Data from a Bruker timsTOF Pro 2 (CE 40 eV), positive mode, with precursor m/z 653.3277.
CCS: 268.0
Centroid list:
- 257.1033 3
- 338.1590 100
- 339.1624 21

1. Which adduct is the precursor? [2M+Na]+
2. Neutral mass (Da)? 315.1695
3. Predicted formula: C16H21N5O2
4. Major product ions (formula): 338.1590 C16H21N5NaO2+
5. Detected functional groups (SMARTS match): amide; lactam; pyrazole
6. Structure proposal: N(CC1CC(=O)N(C)C1c1cnn(C)c1)C(=O)c1[nH]ccc1C
